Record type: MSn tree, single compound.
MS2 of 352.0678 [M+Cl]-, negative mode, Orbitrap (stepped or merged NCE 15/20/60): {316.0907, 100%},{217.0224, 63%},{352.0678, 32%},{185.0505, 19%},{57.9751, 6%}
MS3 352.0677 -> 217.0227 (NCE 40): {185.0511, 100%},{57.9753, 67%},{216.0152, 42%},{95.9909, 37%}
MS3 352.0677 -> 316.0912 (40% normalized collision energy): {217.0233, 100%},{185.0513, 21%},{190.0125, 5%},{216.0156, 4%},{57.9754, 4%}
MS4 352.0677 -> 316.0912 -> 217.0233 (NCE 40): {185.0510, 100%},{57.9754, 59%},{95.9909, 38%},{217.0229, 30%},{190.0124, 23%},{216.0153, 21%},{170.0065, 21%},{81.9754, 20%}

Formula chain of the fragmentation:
C16H16ClFN3OS- -(ClH)-> C16H15FN3OS- -(C5H9NO)-> C11H6FN2S-
FORMULA: C16H16FN3OS
SMILES: CC(C)(C)NC(=O)c1csc2nc(-c3ccc(F)cc3)cn12
